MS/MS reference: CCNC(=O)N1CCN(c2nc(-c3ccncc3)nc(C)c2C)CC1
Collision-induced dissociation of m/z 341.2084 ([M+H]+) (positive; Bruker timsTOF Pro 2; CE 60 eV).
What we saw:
	[199.0985, 100%] [C11H11N4+]
	[213.1137, 82%] [C12H13N4+]
	[105.0455, 75%] [C6H5N2+]
	[227.1296, 60%] [C13H15N4+]
	[200.1054, 59%]
	[186.1023, 52%] [C11H12N3+]
	[270.1717, 38%] [C15H20N5+]
	[211.0980, 31%] [C12H11N4+]
